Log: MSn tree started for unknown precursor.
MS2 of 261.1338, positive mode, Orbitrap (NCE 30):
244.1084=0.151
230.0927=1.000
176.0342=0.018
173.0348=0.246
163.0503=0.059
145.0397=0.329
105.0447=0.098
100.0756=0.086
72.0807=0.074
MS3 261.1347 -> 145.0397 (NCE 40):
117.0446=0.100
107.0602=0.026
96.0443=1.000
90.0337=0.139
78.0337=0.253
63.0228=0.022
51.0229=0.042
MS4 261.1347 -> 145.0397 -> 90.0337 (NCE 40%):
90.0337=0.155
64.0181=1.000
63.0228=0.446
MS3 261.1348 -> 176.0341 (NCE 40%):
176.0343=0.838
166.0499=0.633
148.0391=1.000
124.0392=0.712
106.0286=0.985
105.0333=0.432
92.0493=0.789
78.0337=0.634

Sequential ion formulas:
C13H17N4O2+ -(C5H12N2O)-> C8H5N2O+ -(C2HNO)-> C6H4N+
Ion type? [M+H]+. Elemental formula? C13H16N4O2. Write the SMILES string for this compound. CNC(C)CNC(=O)c1cc(-c2ccccn2)no1.
